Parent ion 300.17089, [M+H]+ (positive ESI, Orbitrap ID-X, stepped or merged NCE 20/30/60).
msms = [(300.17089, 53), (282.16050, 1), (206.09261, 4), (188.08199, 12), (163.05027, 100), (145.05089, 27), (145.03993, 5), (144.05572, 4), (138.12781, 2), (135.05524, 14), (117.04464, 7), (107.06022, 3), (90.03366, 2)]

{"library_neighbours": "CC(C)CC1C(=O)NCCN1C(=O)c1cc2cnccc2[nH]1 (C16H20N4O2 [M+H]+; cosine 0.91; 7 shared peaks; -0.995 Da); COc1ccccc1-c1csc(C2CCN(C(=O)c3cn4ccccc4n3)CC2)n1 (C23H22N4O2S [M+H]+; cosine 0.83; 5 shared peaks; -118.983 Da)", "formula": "C17H21N3O2", "precursor_ion": "C17H22N3O2+", "fragments": "188.08199 C10H10N3O+; 145.03993 C8H5N2O+; 117.04464 C7H5N2+", "groups": "amide, benzene ring, imidazole", "smiles": "O=C(c1cccc2[nH]cnc12)N1CCOCC2(CCCC2)C1"}
